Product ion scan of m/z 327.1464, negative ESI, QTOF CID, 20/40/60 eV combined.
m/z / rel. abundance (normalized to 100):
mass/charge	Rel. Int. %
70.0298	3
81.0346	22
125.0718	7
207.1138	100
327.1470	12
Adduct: [M-H]-
Formula: C17H20N4O3
Groups: amide, urea, pyridine, piperidine, furan
Smiles: Cc1ccc(C(=O)NC2CCN(C(=O)Nc3ccncc3)CC2)o1
Name: 4-(5-methylfuran-2-amido)-N-(pyridin-4-yl)piperidine-1-carboxamide
